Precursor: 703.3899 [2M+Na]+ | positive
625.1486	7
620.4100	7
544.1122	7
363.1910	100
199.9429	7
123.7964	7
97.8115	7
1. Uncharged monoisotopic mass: 340.2012
2. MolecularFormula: C18H24N6O
3. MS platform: Bruker timsTOF Pro 2
4. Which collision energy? 60 eV
5. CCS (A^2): 257.6
